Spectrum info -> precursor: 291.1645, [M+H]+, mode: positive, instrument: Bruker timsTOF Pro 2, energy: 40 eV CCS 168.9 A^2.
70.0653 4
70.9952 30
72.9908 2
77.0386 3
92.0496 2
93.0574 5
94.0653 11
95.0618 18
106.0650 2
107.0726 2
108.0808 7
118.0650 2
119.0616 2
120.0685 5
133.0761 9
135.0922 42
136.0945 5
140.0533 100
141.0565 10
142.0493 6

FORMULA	C15H22N4S
FRAGMENTS	140.0533 C7H10NS+, 135.0922 C8H11N2+, 133.0761 C8H9N2+, 95.0618 C5H7N2+, 94.0653 C6H8N+
RDBE	7
SMILES	CC(C)c1nc(CN2CCCC2c2cnn(C)c2)cs1
